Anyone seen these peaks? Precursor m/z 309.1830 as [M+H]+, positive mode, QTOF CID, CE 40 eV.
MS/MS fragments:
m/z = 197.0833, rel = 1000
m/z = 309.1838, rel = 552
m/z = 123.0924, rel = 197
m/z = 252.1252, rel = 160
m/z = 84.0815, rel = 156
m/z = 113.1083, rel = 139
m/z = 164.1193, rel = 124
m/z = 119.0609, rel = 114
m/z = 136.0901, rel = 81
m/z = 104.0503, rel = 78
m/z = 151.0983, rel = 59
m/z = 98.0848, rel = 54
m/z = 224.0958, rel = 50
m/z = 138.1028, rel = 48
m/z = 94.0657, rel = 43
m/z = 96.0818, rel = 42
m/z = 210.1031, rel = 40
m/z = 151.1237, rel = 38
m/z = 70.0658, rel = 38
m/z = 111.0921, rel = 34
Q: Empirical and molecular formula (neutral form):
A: C17H20N6
Q: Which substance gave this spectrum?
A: (3R,5S)-3,5-dimethyl-1-{3-phenyl-[1,2,4]triazolo[4,3-b]pyridazin-6-yl}piperazine
Q: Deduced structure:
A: CC1CN(c2ccc3nnc(-c4ccccc4)n3n2)CC(C)N1
